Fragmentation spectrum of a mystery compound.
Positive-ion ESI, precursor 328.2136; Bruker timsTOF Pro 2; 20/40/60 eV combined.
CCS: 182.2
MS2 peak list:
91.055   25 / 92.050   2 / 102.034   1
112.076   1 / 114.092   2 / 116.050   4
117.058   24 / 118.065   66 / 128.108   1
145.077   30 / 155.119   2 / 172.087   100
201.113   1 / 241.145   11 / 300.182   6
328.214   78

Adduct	[M+H]+
Neutral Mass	327.2059
Fragments	241.145 C14H17N4+; 172.087 C10H10N3+; 118.065 C8H8N+; 117.058 C8H7N+; 91.055 C7H7+
Diagnostic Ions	91.055 = benzyl/tropylium
Formula	C18H25N5O
Name	4-(1-{[3-methyl-4-(1H-1,2,4-triazol-1-yl)phenyl]methyl}pyrrolidin-3-yl)morpholine
Smiles	Cc1cc(CN2CCC(N3CCOCC3)C2)ccc1-n1cncn1
